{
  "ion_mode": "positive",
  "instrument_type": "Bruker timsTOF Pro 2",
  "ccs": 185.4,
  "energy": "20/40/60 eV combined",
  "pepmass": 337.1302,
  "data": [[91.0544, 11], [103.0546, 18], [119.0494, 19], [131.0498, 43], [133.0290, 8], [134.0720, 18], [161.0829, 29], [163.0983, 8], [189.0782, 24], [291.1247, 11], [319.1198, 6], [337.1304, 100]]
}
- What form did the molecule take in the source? [M+H]+
- Anyone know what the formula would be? C18H16N4O3
- Degree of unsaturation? 13
- What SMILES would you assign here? Cc1nn(C)c2ncc(NC(=O)C3Cc4ccccc4C(=O)O3)cc12
